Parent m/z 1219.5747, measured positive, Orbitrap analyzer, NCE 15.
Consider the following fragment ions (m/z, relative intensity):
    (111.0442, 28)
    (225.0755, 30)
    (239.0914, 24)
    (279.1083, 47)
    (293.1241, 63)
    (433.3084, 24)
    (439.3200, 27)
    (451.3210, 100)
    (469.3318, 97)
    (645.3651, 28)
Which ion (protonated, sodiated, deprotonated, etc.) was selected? [M+H-H2O]+
Product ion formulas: 645.3651 C36H53O10+, 293.1241 C12H21O8+, 279.1083 C11H19O8+, 111.0442 C6H7O2+
Fragment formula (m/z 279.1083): C11H19O8+
What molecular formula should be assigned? C58H92O28
Total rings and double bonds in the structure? 13
What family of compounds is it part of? Prenol lipids / Terpene glycosides
Biosynthetic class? Terpenoids; Triterpenoids; Oleanane triterpenoids
SMILES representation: CC1OC(OC2C(O)COC(OC3C(C)OC(OC4C(OC(=O)C56CCC(C)(C)CC5C5=CCC7C8(C)CC(O)C(OC9OC(C(=O)O)C(O)C(O)C9O)C(C)(CO)C8C(O)CC7(C)C5(C)CC6)OCC(O)C4O)C(O)C3O)C2O)C(O)C(O)C1O
Compound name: Butyroside C
Most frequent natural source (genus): Mimusops
